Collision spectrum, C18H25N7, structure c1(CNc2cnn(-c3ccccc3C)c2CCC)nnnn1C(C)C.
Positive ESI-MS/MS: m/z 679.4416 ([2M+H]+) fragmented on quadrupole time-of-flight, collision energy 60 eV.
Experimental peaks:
strong (>30%): 228.150 [C14H18N3+]
medium (5-30%): 211.122 [C14H15N2+] 201.137 [C13H17N2+] 214.132 [C13H16N3+] 255.164 213.126 [C13H15N3+] 229.147
CCS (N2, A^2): 261.5
